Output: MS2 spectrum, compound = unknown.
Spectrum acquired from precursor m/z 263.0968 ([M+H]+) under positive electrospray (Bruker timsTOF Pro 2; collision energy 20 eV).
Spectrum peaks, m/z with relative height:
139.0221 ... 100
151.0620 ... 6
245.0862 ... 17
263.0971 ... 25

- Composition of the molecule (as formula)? C12H14N4OS
- In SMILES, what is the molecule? Cc1cc(C(=O)NCc2nccc(N)n2)sc1C
- Proposed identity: N-[(4-aminopyrimidin-2-yl)methyl]-4,5-dimethylthiophene-2-carboxamide
